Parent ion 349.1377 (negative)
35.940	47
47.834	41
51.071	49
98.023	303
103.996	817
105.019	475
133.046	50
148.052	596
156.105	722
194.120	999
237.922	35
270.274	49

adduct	[M-H]-
neutral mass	350.1453
formula	C15H21F3N2O4
fragments	156.105 C8H14NO2-, 103.996 C3F2NO-, 98.023 C2H3F3N-
groups	carboxylic acid, amide, lactam, piperidine, trifluoromethyl
name	3-{1-[5-oxo-1-(2,2,2-trifluoroethyl)pyrrolidine-3-carbonyl]piperidin-2-yl}propanoic acid
smiles	O=C(O)CCC1CCCCN1C(=O)C1CC(=O)N(CC(F)(F)F)C1
instrument	Bruker timsTOF Pro 2
collision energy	60 eV
ccs	185.2
